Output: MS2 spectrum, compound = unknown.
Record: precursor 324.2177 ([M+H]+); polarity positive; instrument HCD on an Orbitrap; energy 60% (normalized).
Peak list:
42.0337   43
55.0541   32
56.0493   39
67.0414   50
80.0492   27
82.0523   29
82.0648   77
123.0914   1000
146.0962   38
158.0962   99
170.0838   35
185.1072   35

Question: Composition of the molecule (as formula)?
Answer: C19H25N5
Question: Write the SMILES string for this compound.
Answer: Cc1ccc(C)c(-n2ncc(NC(C)c3cc(C)n(C)n3)c2C)c1
